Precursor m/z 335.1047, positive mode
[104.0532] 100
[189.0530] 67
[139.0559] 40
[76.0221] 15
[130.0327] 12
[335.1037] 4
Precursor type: [M+H]+. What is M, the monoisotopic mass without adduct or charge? 334.0963. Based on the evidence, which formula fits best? C14H17F3N2O2S. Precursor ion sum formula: C14H18F3N2O2S+. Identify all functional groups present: methoxy; urea; thioether; benzene ring; trifluoromethyl. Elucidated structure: COc1ccc(C(NC(=O)N2CCSCC2)C(F)(F)F)cc1. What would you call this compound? N-[2,2,2-trifluoro-1-(4-methoxyphenyl)ethyl]thiomorpholine-4-carboxamide. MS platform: Bruker timsTOF Pro 2. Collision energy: stepped 20/40/60 eV. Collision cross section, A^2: 172.0.
